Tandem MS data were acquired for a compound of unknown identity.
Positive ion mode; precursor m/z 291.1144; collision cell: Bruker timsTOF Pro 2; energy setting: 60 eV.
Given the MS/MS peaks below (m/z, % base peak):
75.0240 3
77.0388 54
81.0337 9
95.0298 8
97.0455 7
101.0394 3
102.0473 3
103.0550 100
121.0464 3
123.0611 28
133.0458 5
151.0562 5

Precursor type [M+H]+; M(neutral) = 291.1144 - 1.0073 = 290.1071 Da.
Taking C15H15FN2O3 from the 41 candidates at 10 ppm (+1.6 ppm error, RDBE 9).
Fragment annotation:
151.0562 C9H8FO+, loss of C6H8N2O2
133.0458 C9H6F+, loss of C6H10N2O3
123.0611 C8H8F+, loss of C7H8N2O3
97.0455 C6H6F+, loss of C9H10N2O3
95.0298 C6H4F+, loss of C9H12N2O3
81.0337 C5H5O+, loss of C10H11FN2O2
77.0388 C6H5+, loss of C9H11FN2O3; phenyl
Record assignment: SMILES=O=C(NCc1ccoc1)NC1CCOc2ccc(F)cc21; formula=C15H15FN2O3
